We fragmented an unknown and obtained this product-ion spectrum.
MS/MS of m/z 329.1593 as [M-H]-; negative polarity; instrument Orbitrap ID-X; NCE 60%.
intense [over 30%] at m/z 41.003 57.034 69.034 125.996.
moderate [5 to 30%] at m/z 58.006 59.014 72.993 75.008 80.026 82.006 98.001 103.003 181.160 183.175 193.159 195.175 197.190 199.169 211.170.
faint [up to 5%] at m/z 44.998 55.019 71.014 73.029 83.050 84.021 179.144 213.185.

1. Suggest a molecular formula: C16H26O7
2. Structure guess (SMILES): CCCCCCCCCCC1C(=O)OC(C(=O)O)C1(O)C(=O)O
3. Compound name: 4-decyl-3-hydroxy-5-oxooxolane-2,3-dicarboxylic acid
